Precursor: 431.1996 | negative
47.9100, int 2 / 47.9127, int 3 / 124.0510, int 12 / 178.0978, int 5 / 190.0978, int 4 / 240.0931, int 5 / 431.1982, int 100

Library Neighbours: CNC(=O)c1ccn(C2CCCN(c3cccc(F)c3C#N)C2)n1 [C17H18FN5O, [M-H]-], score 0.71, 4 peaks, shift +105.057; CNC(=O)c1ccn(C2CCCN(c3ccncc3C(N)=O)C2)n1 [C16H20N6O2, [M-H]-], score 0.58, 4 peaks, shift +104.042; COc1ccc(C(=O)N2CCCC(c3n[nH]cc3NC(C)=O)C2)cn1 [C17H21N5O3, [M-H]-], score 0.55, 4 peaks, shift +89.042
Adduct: [M-H]-
Candidate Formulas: C24H33FN2S2 (-0.1 ppm), C18H32F4N2O3S (-0.2 ppm), C24H25FN6O (-1.2 ppm); 66 CHNOPSFCl formulas within 5 ppm
Formula: C24H25FN6O
Precursor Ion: C24H24FN6O-
Fragments: 240.0931 C14H11FN3-, 190.0978 C10H12N3O-, 178.0978 C9H12N3O-, 124.0510 C5H6N3O-
Groups: benzene ring, piperidine, imidazole, pyrimidine, aryl fluoride
Smiles: CN(c1nccc(=O)[nH]1)C1CCN(c2nc3ccccc3n2Cc2ccc(F)cc2)CC1
Name: Mizolastine
Instrument: Orbitrap ID-X
Collision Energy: NCE 20
